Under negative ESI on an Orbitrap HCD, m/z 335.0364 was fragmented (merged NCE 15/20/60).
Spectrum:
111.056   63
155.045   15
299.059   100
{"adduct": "[M+Cl]-", "formula": "C13H14ClFN2O3", "fragments": "299.059 C13H13ClFN2O3-; 155.045 C6H7N2O3-; 111.056 C5H7N2O-", "rdbe": "7", "smiles": "O=C(O)CC1C(=O)NCCN1Cc1ccc(F)cc1Cl"}
